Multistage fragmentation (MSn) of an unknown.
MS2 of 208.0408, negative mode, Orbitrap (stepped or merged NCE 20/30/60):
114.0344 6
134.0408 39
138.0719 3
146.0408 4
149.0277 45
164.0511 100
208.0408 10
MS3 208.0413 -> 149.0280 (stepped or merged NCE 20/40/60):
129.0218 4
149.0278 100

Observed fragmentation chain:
C10H7FNO3- -(C2H3O2)-> C8H4FNO-
Adduct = [M-H]-
Formula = C10H8FNO3
Smiles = O=C(O)CN1C(=O)Cc2cc(F)ccc21
